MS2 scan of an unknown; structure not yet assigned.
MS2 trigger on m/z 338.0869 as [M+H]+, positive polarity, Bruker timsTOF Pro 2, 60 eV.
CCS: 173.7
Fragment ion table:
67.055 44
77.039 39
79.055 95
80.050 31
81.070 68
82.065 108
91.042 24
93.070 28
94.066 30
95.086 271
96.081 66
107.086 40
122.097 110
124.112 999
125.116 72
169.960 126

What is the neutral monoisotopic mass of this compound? 337.0790. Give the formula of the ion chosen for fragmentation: C15H21BrN3O+. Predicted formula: C15H20BrN3O. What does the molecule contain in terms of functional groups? amide; secondary amine; pyridine; pyrrolidine; aryl bromide. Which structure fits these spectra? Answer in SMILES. O=C(NCc1ncccc1Br)C12CCCCC1NCC2.
